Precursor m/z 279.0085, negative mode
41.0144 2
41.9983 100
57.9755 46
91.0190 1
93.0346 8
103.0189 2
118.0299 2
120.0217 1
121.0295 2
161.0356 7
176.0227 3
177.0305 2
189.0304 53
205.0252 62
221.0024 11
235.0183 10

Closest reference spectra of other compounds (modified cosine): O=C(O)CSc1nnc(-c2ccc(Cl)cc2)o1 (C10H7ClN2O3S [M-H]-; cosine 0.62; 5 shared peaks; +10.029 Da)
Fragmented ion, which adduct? [M-H]-
Molecular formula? C11H8N2O5S
For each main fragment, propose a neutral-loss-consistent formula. 235.0183 C10H7N2O3S-, 221.0024 C9H5N2O3S-, 189.0304 C9H5N2O3-
Structure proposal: O=C(O)CSc1nnc(-c2ccc3c(c2)OCO3)o1
Instrument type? Orbitrap ID-X, MSn scans merged into one pseudo-MS2
Collision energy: merged NCE 15/20/40/60
